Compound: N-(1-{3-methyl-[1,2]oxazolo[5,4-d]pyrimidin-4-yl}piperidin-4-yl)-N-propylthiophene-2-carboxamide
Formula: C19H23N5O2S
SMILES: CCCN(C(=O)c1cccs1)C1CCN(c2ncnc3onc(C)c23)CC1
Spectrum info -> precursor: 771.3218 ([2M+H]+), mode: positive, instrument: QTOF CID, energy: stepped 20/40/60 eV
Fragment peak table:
110.9909 -> 34 <C5H3OS+> / 163.0621 -> 75 <C7H7N4O+> / 186.0667 -> 70 <C10H8N3O+> / 217.1094 -> 300 <C11H13N4O+> / 386.1646 -> 1000 <C19H24N5O2S+>
CCS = 279.7
